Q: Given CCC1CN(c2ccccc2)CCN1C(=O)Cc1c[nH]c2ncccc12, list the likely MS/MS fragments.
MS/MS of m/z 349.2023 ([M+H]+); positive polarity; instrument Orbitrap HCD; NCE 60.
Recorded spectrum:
> 104.049;3 [C7H6N+]
> 106.065;4 [C7H8N+]
> 119.060;3 [C7H7N2+]
> 120.081;5 [C8H10N+]
> 131.060;100 [C8H7N2+]
> 132.068;10 [C8H8N2+]
> 132.081;3 [C9H10N+]
> 133.076;6 [C8H9N2+]
> 148.112;9 [C10H14N+]
> 159.055;9 [C9H7N2O+]
> 160.100;3 [C10H12N2+]
> 161.071;4 [C9H9N2O+]
